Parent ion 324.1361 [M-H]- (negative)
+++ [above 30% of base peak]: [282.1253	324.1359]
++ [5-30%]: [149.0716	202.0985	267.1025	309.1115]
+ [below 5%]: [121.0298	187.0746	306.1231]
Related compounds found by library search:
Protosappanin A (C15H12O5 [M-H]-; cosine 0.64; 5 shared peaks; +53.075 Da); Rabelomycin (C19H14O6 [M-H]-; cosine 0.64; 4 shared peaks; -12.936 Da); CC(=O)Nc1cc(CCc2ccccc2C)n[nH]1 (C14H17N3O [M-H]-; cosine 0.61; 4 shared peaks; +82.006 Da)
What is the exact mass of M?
325.1426
What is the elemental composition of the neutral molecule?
C18H19N3O3
Neutral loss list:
CH3 (a methyl radical) to 309.1115
Top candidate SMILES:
COc1ccc(-c2cc(N(C)C(=O)c3cc(C)oc3C)n[nH]2)cc1
MS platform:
Bruker timsTOF Pro 2
Energy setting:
20 eV
CCS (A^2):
184.4
